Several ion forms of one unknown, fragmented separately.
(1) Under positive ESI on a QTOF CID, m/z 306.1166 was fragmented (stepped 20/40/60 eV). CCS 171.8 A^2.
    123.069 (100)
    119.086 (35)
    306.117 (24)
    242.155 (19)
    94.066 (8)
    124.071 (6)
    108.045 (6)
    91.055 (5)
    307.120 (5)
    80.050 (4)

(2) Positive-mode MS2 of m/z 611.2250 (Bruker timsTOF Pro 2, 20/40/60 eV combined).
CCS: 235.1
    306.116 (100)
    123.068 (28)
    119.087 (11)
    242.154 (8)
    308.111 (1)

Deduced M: 305.1093 from 306.1166 as [M+H]+; 305.1089 from 611.2250 as [2M+H]+.
1. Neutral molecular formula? C16H19NO3S
2. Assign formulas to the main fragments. from the [M+H]+ precursor, 123.069 C7H9NO+; 119.086 C9H11+; 108.045 C6H6NO+; 94.066 C6H8N+; 91.055 C7H7+
3. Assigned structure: Cc1ccc(C)c(CS(=O)(=O)Cc2ccn(C)c(=O)c2)c1
